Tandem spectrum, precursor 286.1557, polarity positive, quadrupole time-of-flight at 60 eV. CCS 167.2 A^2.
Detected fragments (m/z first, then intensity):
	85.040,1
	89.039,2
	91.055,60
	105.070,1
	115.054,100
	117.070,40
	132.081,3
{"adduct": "[M+H]+", "formula": "C16H19N3O2", "smiles": "c1ccc2c(c1)CC(NC1COCC1Oc1cn[nH]c1)C2"}
